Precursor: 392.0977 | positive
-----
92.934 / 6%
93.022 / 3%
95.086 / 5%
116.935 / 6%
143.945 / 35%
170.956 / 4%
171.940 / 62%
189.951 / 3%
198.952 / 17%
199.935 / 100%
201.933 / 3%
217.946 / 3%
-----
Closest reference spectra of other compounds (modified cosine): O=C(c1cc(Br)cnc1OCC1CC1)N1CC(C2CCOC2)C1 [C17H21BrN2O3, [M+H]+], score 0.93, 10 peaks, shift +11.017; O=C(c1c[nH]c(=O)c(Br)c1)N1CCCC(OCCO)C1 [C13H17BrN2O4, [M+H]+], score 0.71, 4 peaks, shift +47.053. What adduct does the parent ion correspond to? [M+H]+. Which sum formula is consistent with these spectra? C18H22BrN3O2. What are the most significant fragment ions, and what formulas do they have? 199.935 C6H3BrNO2+; 198.952 C6H4BrN2O+; 171.940 C5H3BrNO+; 143.945 C4H3BrN+; 95.086 C7H11+. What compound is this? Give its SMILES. N#CC1CCC(CNC(=O)c2cc(Br)cnc2OCC2CC2)CC1. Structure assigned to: 5-bromo-N-[(4-cyanocyclohexyl)methyl]-2-(cyclopropylmethoxy)pyridine-3-carboxamide. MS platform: Bruker timsTOF Pro 2. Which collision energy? 60 eV. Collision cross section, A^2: 195.8.
